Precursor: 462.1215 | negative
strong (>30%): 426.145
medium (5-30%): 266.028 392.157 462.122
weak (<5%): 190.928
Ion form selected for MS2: [M+Cl]-
Formulas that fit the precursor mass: C18H23F6N3S (+1.0 ppm), C18H26FN5O2S2 (+2.1 ppm), C18H26N3O7P (+3.0 ppm), C14H27Cl2N7O4 (+4.5 ppm), C13H27ClN7O5P (+5.0 ppm); 89 CHNOPSFCl formulas within 5 ppm
What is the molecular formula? C18H23F6N3S
Assign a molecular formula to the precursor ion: C18H23ClF6N3S-
Which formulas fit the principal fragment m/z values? 426.145 C18H22F6N3S-
Losses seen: ClH (hydrogen chloride) to 426.145
Please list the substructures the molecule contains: tertiary amine; benzene ring; trifluoromethyl
Translate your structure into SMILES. CN(C)C1CCCCC1NC(=S)NCc1cc(C(F)(F)F)cc(C(F)(F)F)c1
Which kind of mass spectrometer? Orbitrap ID-X
Energy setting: stepped or merged NCE 20/30/60
